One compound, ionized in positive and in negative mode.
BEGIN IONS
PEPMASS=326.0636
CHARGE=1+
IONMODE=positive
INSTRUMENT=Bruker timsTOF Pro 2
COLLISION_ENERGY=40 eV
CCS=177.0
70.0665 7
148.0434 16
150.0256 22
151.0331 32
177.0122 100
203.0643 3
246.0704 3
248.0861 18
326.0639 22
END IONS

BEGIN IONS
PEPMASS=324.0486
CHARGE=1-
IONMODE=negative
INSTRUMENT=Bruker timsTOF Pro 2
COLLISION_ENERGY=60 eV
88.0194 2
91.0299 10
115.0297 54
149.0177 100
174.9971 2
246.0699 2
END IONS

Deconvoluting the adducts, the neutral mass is 325.0563 from 326.0636 as [M+H]+; 325.0559 from 324.0486 as [M-H]-.
{"formula": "C13H15N3O3S2", "fragments": "from the [M+H]+ precursor, 248.0861 C12H14N3OS+; 177.0122 C8H5N2OS+; 151.0331 C7H7N2S+; 150.0256 C7H6N2S+; 148.0434 C5H10NO2S+", "smiles": "CS(=O)(=O)N1CCCC1C(=O)Nc1ccc2ncsc2c1"}
